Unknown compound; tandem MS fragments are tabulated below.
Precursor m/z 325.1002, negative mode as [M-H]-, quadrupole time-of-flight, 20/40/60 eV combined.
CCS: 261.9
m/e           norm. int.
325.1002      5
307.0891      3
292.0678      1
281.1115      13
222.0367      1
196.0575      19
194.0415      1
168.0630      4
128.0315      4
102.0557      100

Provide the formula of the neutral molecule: C15H16F2N2O4. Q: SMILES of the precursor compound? CC(C(=O)O)N(C)C(=O)C1CCN(c2cc(F)cc(F)c2)C1=O.
